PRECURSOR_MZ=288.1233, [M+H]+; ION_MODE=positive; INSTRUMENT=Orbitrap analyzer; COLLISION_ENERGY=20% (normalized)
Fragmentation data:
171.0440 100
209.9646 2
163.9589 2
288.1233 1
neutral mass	287.1158
formula	C16H17NO4
fragments	171.0440 C11H7O2+
groups	carboxylic acid, amide, benzene ring, furan
smiles	O=C(O)CCCCNC(=O)c1occc1-c1ccccc1
